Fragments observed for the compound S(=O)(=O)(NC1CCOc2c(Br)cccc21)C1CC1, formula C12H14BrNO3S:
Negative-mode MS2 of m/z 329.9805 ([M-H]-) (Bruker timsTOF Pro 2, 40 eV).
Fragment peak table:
ProductMz INTENSITY assignment
63.960    3
78.918    10        Br-
105.001   100       C3H5O2S-
195.941   19        C7H3BrNO-
237.989   3
301.949   32        C10H9BrNO3S-
Ion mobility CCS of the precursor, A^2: 164.3
